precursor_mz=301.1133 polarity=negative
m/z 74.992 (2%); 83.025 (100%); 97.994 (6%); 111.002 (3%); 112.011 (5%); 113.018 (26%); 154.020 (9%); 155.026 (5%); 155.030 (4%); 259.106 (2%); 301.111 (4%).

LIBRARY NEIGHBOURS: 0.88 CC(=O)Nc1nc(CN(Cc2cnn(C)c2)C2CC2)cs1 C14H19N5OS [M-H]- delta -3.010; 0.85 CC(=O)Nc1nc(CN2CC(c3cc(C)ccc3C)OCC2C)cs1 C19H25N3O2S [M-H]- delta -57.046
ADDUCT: [M-H]-
FORMULA: C15H18N4OS
FRAGMENTS: 155.030 C6H7N2OS-; 154.020 C6H6N2OS-; 113.018 C4H5N2S-; 112.011 C4H4N2S-; 97.994 C3H2N2S-
SMILES: CC(=O)Nc1nc(CN2CCCC2c2cccnc2)cs1
INSTRUMENT: Bruker timsTOF Pro 2
COLLISION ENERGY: 40 eV
CCS: 175.2
